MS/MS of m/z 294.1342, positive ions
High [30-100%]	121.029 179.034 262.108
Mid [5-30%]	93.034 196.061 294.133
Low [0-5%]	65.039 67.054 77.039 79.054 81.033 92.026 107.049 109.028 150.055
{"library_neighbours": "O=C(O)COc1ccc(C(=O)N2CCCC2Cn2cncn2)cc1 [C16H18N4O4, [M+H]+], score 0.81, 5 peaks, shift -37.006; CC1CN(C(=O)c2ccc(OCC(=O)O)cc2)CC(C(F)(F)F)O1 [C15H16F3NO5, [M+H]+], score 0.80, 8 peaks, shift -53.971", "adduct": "[M+H]+", "formula": "C15H19NO5", "precursor_ion": "C15H20NO5+", "smiles": "COC1CCCC1NC(=O)c1ccc(OCC(=O)O)cc1", "instrument": "Bruker timsTOF Pro 2", "collision_energy": "20/40/60 eV combined", "ccs": "170.8"}
